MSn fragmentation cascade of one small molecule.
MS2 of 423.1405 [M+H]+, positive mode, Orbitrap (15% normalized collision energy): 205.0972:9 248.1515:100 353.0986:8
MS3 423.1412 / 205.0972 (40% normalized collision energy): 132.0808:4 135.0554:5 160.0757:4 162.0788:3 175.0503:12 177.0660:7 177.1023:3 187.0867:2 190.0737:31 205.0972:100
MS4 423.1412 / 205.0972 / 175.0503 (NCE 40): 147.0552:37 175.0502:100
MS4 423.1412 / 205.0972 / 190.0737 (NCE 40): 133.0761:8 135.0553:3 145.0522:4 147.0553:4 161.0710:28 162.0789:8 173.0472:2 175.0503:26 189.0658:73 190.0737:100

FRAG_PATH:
C20H27N2O4S2+, minus C9H14O2S2 gives C11H13N2O2+, minus C2H6 gives C9H7N2O2+
C20H27N2O4S2+, minus C9H14O2S2 gives C11H13N2O2+, minus CH3 gives C10H10N2O2+
Q: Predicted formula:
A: C20H26N2O4S2
Q: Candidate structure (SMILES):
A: CCCN1C(=O)C(C)(C)COc2ccc(NS(=O)(=O)c3ccc(CC)s3)cc21
